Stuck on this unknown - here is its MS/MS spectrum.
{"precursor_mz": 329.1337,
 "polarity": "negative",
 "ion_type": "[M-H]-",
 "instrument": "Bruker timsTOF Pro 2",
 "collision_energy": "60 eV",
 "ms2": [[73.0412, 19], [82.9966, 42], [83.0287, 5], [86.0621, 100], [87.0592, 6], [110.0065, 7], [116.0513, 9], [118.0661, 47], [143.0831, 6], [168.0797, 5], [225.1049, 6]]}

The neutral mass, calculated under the [M-H]- assumption, is 329.1337 + 1.0073 = 330.1410 Da.
At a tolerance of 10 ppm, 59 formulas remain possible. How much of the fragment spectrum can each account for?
C15H23FN2O3S -1.1 ppm, 98%
C18H22N2O2S +2.4 ppm, 98%
C8H20F2N8O2S +3.6 ppm, 79%
C15H20F2N2O4 +5.6 ppm, 79%
Coverage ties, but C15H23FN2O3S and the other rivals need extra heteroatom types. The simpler C18H22N2O2S is right (+2.4 ppm; RDBE 9).
Assign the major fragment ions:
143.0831 C6H11N2O2-, loss of C12H10S
118.0661 C8H8N-, loss of C10H13NO2S
116.0513 C8H6N-, loss of C10H15NO2S
110.0065 C5H4NS-, loss of C13H17NO2
86.0621 C4H8NO-, loss of C14H13NOS
82.9966 C4H3S-, loss of C14H18N2O2
73.0412 C2H5N2O-, loss of C16H16OS
These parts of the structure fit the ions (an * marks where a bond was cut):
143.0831 *NC(=O)CNC(=O)CCC
118.0661 *NC(*)Cc1ccccc1
116.0513 *NC(*)Cc1ccccc1
110.0065 *NC(*)c1cccs1
This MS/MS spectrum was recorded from CCCC(=O)NCC(=O)NC(Cc1ccccc1)c1cccs1, which has the formula C18H22N2O2S.
